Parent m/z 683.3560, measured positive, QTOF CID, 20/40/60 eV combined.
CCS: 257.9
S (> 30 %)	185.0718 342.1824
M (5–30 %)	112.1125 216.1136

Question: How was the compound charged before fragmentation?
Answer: [2M+H]+
Question: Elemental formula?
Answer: C19H23N3O3
Question: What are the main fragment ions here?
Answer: 342.1824 C19H24N3O3+, 185.0718 C11H9N2O+, 112.1125 C7H14N+
Question: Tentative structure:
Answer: c1ccccc1-n1cc(C(=O)N(C)C2(C(=O)O)CCCCC2)c(C)n1
